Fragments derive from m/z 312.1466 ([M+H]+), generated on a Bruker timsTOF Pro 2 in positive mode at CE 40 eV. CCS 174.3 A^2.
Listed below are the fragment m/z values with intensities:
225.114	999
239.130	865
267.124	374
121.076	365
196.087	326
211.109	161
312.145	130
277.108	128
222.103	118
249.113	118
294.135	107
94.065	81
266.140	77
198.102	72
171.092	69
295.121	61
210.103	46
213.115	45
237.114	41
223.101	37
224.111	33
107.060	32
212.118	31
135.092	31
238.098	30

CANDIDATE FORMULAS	C16H17N5O2 (+3.5 ppm), C8H18F5N5O2 (+4.0 ppm), C13H21N5O2S (-7.3 ppm); 28 CHNOPSFCl formulas within 10 ppm
FORMULA	C16H17N5O2
FRAGMENTS	267.124 C15H15N4O+, 239.130 C14H15N4+, 225.114 C13H13N4+, 196.087 C12H10N3+, 121.076 C7H9N2+
SMILES	NC(=O)C1(O)CN(c2nc(-c3ccccn3)nc3c2CCC3)C1
